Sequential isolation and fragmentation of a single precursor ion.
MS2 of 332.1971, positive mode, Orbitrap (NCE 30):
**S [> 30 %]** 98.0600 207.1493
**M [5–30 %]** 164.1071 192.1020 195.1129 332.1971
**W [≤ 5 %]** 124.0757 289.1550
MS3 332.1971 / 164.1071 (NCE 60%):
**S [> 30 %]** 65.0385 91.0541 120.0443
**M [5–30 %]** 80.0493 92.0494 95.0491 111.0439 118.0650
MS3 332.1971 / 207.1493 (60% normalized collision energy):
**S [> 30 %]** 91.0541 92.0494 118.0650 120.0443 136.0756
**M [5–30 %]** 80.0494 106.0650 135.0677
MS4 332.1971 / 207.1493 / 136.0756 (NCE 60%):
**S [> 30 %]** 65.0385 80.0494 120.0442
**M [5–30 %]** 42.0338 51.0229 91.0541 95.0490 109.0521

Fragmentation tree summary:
C18H26N3O3+, minus C8H12N2O2 gives C10H14NO+
C18H26N3O3+, minus C6H7NO2 gives C12H19N2O+, minus C4H9N gives C8H10NO+
Which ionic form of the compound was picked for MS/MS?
[M+H]+
From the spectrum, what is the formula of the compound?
C18H25N3O3
SMILES:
CCOc1ccccc1N1CCN(C(=O)C2CCCC(=O)N2)CC1
